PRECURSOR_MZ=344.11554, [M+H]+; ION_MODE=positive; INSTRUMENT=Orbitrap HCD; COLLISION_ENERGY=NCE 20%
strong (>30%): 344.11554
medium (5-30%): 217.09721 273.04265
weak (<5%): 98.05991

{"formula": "C18H18ClN3O2", "fragments": "273.04265 C14H10ClN2O2+; 217.09721 C12H13N2O2+", "neutral_losses": "C4H9N (pyrrolidine) to 273.04265", "groups": "amide, urea, benzene ring, pyrrolidine, aryl chloride", "smiles": "O=C(Nc1ccc(C(=O)N2CCCC2)cc1)Nc1cccc(Cl)c1", "name": "N-(3-chlorophenyl)-N'-[4-(1-pyrrolidinylcarbonyl)phenyl]urea"}
